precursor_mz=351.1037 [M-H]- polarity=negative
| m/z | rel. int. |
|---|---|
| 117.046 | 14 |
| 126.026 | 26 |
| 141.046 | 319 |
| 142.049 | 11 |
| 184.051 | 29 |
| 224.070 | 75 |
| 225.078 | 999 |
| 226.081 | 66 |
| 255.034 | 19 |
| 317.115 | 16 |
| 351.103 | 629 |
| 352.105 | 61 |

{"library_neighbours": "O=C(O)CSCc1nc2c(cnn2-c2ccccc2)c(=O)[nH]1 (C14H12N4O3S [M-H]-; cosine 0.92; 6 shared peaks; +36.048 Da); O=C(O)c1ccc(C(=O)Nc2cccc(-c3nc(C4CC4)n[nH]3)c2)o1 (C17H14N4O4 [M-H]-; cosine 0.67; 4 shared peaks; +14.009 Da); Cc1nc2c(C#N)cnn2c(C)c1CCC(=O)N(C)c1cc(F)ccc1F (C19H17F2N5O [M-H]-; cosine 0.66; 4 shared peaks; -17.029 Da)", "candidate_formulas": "C17H16N6OS (+1.0 ppm), C11H21ClN6O3S (+7.2 ppm), C19H14F2N4O (-7.4 ppm), C18H21ClO5 (+9.2 ppm); 103 CHNOPSFCl formulas within 10 ppm", "formula": "C17H16N6OS", "groups": "thioether; benzene ring; imidazole; pyrazole; pyrimidine", "smiles": "Cc1nc(SCc2nc3c(cnn3-c3ccccc3)c(=O)[nH]2)[nH]c1C", "name": "6-{[(4,5-dimethyl-1H-imidazol-2-yl)sulfanyl]methyl}-1-phenyl-1H,4H,5H-pyrazolo[3,4-d]pyrimidin-4-one", "instrument": "Bruker timsTOF Pro 2", "collision_energy": "20/40/60 eV combined", "ccs": "186.7"}
